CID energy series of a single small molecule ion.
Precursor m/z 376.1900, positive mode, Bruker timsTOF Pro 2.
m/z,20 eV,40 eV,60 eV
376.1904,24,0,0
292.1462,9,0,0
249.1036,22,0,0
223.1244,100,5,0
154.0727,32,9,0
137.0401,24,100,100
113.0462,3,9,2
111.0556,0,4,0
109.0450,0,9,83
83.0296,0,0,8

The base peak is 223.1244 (C12H16FN2O+) when the collision energy is low and 137.0401 (C8H6FO+) when it is high.
- What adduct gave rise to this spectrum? [M+H]+
- Assign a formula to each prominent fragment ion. 249.1036 C13H14FN2O2+; 223.1244 C12H16FN2O+; 154.0727 C5H8N5O+; 137.0401 C8H6FO+; 109.0450 C7H6F+
- Formula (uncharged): C17H22FN7O2
- What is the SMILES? Cc1ccc(C(=O)N2CCN(C(=O)NC(C)c3nnnn3C)CC2)cc1F
